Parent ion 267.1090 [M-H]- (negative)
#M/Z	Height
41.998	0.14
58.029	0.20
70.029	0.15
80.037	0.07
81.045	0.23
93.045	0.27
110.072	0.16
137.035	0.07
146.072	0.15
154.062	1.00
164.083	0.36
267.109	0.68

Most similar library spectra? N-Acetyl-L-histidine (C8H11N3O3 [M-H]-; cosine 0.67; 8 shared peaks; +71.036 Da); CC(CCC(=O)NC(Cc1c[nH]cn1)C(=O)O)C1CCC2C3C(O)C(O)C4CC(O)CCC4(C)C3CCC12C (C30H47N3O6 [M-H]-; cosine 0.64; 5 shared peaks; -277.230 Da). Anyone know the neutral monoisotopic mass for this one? 268.1172. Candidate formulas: C11H24O3S2 (-1.5 ppm), C11H16N4O4 (-3.3 ppm), C11H19ClF2N2O (+3.3 ppm), C10H19F2N2O2P (+3.9 ppm); 8 CHNOPSFCl formulas within 5 ppm. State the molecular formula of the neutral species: C11H16N4O4. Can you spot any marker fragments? 41.998 = cyanate. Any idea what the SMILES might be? CC(=O)NCCC(=O)NC(Cc1cnc[nH]1)C(=O)O. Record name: Acetylcarnosine. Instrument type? Orbitrap ID-X. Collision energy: stepped or merged NCE 20/30/60.
